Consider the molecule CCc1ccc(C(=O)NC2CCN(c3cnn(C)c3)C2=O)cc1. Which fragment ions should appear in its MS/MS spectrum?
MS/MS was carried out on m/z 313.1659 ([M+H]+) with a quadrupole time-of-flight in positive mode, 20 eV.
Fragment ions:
-----
• 313.166 — 16 C17H21N4O2+,
• 295.156 — 5 C17H19N4O+,
• 164.083 — 20 C8H10N3O+,
• 133.065 — 100 C9H9O+
-----
Collision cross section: 180.2
